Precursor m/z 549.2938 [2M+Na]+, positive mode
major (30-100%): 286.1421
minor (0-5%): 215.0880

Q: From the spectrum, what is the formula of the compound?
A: C15H21NO3
Q: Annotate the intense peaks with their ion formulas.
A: 286.1421 C15H21NNaO3+
Q: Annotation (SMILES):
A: Cc1ccc2c(c1)CN(C(=O)C(O)C(C)C)CCO2
Q: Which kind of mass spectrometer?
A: Bruker timsTOF Pro 2
Q: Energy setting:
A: 60 eV
Q: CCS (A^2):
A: 221.5
